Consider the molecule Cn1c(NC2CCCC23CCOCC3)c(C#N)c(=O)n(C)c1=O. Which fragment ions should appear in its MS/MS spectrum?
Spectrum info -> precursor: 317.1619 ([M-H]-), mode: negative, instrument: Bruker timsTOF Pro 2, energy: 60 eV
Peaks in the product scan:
* 64.007 : 51
* 65.015 : 24
* 65.999 : 16
* 79.030 : 25
* 104.038 : 28 C6H4N2-
* 146.036 : 42 C7H4N3O-
* 203.057 : 33 C9H7N4O2-
* 203.119 : 100
CCS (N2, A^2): 176.0
